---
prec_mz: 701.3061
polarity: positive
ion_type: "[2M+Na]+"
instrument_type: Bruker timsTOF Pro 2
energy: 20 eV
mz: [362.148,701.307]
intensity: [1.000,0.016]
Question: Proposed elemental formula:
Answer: C19H21N3O3
Question: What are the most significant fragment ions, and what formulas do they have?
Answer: 362.148 C19H21N3NaO3+
